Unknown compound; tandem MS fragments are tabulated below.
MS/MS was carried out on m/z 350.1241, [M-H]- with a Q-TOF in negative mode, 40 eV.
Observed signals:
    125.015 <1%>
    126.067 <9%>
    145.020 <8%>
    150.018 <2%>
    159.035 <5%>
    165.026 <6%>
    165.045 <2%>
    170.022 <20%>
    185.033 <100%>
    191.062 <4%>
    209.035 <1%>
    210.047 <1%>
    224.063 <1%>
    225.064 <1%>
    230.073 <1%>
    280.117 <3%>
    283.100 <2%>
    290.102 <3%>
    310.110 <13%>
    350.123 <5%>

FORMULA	C16H16F3N5O
SMILES	COCc1nc2n(n1)CC(Nc1cc(C#N)ccc1C(F)(F)F)CC2
